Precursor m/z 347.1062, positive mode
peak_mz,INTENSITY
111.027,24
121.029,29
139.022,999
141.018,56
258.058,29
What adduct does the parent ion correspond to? [M+H]+. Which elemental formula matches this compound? C17H18N2O4S. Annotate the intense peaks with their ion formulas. 139.022 C7H7OS+. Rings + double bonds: 10. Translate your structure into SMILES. c1(C(=O)Nc2ccc(C(=O)NCCC(=O)O)cc2)cc(C)sc1C. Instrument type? Bruker timsTOF Pro 2. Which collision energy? 40 eV. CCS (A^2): 192.9.
